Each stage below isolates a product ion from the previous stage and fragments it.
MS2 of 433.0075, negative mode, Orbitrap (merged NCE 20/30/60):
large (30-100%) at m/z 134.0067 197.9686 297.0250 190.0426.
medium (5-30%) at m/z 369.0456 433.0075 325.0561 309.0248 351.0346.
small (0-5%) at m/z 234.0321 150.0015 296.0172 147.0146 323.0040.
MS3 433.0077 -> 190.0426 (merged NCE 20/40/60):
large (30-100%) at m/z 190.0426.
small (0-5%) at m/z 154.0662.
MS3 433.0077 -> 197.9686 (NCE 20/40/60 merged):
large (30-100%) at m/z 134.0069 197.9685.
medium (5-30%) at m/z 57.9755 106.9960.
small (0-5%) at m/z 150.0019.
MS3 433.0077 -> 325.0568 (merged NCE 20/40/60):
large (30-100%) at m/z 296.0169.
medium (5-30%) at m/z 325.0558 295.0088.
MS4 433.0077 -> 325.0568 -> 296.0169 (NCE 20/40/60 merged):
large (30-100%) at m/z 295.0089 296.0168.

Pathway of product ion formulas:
C19H14ClN2O4S2- -(C8H5NO4S2)-> C11H9ClN-
C19H14ClN2O4S2- -(C12H10ClNO2)-> C7H4NO2S2-
1. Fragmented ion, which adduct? [M-H]-
2. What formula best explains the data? C19H15ClN2O4S2
3. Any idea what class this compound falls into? Benzothiazoles
4. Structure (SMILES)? C(=O)(O)CCCc1cc2cc(Cl)ccc2n1S(=O)(=O)c1ccc2ncsc2c1
5. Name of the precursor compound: Lanifibranor
